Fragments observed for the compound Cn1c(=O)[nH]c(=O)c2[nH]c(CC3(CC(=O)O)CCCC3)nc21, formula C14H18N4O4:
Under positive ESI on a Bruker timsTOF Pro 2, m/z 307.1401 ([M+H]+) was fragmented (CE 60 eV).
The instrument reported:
**+++ (> 30 %)** 79.054,81.070,109.065,136.051,179.057,180.063
**++ (5–30 %)** 77.039,81.044,94.040,108.056,122.035,135.067,137.058,138.067,181.071,204.112
Collision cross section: 170.7
